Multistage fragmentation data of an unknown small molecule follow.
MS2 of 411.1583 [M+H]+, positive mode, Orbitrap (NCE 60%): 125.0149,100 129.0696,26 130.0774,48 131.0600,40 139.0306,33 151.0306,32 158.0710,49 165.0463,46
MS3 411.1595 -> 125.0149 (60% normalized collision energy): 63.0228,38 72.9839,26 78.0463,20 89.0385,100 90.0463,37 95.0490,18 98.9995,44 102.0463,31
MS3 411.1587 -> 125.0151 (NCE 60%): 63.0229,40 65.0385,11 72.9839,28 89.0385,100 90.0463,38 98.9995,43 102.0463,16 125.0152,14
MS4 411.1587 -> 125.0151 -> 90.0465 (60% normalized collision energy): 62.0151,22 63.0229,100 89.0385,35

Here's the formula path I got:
C22H24ClN4O2+ -(C15H18N4O2)-> C7H6Cl+ -(Cl)-> C7H6+
Formula	C22H23ClN4O2
Smiles	Cc1nccn1-c1ncccc1CNC(=O)C1(c2ccccc2Cl)CCOCC1
